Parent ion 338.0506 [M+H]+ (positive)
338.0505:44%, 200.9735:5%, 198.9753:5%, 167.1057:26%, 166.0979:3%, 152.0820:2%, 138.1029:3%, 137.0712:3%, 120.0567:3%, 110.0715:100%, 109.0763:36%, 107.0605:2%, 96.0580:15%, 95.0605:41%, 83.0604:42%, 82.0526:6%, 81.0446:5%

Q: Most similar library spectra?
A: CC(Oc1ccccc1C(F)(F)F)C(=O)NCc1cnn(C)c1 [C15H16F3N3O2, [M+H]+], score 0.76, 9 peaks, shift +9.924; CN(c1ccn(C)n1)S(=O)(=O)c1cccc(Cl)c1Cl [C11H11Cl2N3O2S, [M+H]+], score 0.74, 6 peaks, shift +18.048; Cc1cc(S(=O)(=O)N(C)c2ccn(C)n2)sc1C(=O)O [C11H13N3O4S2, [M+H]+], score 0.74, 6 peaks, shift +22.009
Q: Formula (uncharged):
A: C14H16BrN3O2
Q: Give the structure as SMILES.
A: CC(Oc1ccccc1Br)C(=O)NCc1ccnn1C
Q: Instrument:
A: Bruker timsTOF Pro 2
Q: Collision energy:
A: 20/40/60 eV combined
Q: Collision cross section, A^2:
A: 170.4
